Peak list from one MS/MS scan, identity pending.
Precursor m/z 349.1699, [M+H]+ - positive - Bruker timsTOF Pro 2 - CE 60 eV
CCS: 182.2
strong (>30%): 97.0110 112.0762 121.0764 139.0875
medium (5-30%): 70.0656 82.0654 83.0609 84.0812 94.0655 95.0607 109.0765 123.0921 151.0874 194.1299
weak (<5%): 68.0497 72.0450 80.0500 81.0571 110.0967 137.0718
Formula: C17H24N4O2S
Smiles: Cc1cnn(CC2CN(CC(=O)N(C)Cc3ccsc3)CCO2)c1
